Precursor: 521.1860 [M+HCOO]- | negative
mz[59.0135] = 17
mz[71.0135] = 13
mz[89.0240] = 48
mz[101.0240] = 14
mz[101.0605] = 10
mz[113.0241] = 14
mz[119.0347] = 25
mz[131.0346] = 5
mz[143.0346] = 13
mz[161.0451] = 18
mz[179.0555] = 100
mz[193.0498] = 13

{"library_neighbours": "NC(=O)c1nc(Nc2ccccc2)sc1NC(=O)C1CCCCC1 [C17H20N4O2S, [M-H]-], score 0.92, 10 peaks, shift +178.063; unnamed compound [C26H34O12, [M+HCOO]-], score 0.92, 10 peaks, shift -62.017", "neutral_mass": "476.1894", "candidate_formulas": "C15H33FN6O6S2 (-1.9 ppm), C21H31F2N2O6P (-2.1 ppm), C21H32O12 (-3.3 ppm), C22H37Cl2F3OS (-3.4 ppm), C24H33N2O4PS (-4.3 ppm); 135 CHNOPSFCl formulas within 5 ppm", "formula": "C21H32O12", "fragments": "179.0555 C6H11O6-, 161.0451 C6H9O5-, 119.0347 C4H7O4-, 89.0240 C3H5O3-, 59.0135 C2H3O2-", "class": "Organooxygen compounds / Carbohydrates and carbohydrate conjugates", "np_class": "Terpenoids / Monoterpenoids / Iridoids monoterpenoids", "smiles": "CC(C)CC(=O)OC1OC=C(COC2OC(CO)C(O)C(O)C2O)C2C3OC3C(O)(CO)C12", "name": "Kanokoside A", "reported_from": "Valeriana officinalis, Valeriana fauriei", "instrument": "Orbitrap ID-X", "collision_energy": "20% (normalized)"}
